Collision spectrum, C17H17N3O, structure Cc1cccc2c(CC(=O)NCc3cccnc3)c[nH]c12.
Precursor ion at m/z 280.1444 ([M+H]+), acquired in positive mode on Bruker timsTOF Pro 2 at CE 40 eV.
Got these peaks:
intense [> 30 %] | 144.0813,135.0557
moderate [5–30 %] | 92.0498,109.0763,93.0574
faint [≤ 5 %] | 235.1232
